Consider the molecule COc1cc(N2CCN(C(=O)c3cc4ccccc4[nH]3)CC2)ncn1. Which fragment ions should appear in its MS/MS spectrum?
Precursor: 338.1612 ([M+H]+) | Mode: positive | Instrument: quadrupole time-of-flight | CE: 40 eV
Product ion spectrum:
BEGIN PEAKS
[89.039, 2%]
[111.055, 3%] "C5H7N2O+"
[116.050, 4%] "C8H6N+"
[138.067, 2%] "C6H8N3O+"
[144.045, 26%] "C9H6NO+"
[152.082, 12%] "C7H10N3O+"
[195.125, 100%] "C9H15N4O+"
[213.102, 4%] "C13H13N2O+"
END PEAKS
Ion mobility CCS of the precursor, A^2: 186.5
